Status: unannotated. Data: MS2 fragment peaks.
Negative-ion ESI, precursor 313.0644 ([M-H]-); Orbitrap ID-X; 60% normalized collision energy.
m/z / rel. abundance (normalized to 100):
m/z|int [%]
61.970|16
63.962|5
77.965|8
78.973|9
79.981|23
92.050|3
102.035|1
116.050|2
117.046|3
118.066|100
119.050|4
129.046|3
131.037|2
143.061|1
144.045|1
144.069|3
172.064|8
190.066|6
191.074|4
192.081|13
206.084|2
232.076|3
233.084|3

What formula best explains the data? C16H14N2O3S
Assigned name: Valdecoxib
Tentative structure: Cc1onc(-c2ccccc2)c1-c1ccc(S(N)(=O)=O)cc1
